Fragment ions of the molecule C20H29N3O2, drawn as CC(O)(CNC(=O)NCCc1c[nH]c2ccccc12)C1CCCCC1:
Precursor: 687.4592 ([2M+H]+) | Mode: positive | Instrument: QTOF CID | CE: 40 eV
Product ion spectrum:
# m/z	Rel. Int.	ion
326.223	1.000	C20H28N3O+
140.144	0.236	C9H18N+
344.235	0.105	C20H30N3O2+
216.114	0.096	C12H14N3O+
187.087	0.095	C11H11N2O+
144.082	0.091	C10H10N+
161.110	0.029	C10H13N2+
Collision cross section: 264.9
